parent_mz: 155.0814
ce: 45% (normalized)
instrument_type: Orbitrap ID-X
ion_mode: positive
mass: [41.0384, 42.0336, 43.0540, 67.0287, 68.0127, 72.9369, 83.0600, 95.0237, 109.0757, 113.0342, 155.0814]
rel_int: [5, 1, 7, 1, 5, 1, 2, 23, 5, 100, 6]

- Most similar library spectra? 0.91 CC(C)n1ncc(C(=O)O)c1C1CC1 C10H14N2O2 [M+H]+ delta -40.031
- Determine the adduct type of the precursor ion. [M+H]+
- Which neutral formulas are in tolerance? C7H10N2O2 (-0.7 ppm)
- Anyone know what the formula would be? C7H10N2O2
- Which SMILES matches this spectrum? CC(C)n1cnc(C(=O)O)c1
